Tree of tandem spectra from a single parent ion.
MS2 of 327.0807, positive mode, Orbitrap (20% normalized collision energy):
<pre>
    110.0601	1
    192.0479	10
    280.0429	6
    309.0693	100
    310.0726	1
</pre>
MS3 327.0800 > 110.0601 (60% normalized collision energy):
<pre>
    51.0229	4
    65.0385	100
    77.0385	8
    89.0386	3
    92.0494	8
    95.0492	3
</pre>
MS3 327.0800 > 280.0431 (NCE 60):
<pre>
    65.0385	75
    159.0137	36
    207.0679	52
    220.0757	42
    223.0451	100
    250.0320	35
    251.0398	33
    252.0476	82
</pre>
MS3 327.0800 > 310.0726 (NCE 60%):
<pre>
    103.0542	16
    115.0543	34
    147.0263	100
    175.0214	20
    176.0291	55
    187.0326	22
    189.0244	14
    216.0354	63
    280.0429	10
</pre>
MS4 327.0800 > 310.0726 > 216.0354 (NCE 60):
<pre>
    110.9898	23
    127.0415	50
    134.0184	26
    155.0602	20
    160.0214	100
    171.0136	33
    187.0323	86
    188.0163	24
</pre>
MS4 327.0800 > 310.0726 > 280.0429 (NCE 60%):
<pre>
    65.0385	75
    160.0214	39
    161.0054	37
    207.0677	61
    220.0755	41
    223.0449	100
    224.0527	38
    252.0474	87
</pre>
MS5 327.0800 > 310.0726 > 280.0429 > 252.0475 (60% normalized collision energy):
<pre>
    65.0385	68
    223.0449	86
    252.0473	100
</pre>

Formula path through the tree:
C17H15N2O3S+ -(CH5NO)-> C16H10NO2S+
{"adduct": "[M+H]+", "formula": "C17H14N2O3S", "smiles": "o1cccc1-c1ccc(C(O)CNc2nc3ccccc3o2)s1"}
